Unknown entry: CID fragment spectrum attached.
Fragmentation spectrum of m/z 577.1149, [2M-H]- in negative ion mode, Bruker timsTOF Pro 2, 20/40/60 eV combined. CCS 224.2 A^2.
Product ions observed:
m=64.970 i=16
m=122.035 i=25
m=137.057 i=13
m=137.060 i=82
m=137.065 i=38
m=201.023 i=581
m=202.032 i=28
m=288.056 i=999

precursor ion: C22H29N2O12S2-
formula: C11H15NO6S
groups: carboxylic acid; methoxy; sulfonamide; benzene ring
smiles: COc1cc(OC)cc(S(=O)(=O)N(C)CC(=O)O)c1
